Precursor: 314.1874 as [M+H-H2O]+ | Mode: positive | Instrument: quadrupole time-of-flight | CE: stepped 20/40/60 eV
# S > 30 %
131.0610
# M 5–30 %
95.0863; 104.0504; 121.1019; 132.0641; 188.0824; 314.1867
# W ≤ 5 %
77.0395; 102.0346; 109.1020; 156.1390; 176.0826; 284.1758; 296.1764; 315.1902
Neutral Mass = 331.1896
Precursor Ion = C18H24N3O2+
Fragments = 188.0824 C10H10N3O+; 131.0610 C8H7N2+; 121.1019 C9H13+; 104.0504 C7H6N+; 95.0863 C7H11+
Diagnostic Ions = 77.0395 = phenyl
Formula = C18H25N3O3
Rdbe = 8
Groups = amide; alcohol; aniline nitrogen; nitrile; benzene ring
Name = 2-[(4-cyanophenyl)amino]-N-[2-(4-hydroxyoxan-4-yl)-2-methylpropyl]acetamide
Smiles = CC(C)(CNC(=O)CNc1ccc(C#N)cc1)C1(O)CCOCC1
